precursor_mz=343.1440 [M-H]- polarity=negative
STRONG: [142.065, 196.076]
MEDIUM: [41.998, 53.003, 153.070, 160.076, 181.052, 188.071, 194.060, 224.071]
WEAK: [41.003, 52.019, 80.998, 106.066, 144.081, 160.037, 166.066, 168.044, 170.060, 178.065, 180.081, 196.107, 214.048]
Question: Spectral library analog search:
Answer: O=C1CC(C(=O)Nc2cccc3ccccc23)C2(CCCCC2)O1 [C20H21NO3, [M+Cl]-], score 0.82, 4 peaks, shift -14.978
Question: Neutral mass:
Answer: 344.1525
Question: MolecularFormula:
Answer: C22H20N2O2
Question: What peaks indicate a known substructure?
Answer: 41.998 = cyanate
Question: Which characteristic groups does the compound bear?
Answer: amide, lactam, benzene ring
Question: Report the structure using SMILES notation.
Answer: Cc1ccccc1N1CC(C(=O)Nc2ccc3ccccc3c2)CC1=O
Question: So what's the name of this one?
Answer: 1-(2-methylphenyl)-N-(2-naphthyl)-5-oxo-3-pyrrolidinecarboxamide
Question: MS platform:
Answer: Orbitrap ID-X
Question: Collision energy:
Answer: 60% (normalized)
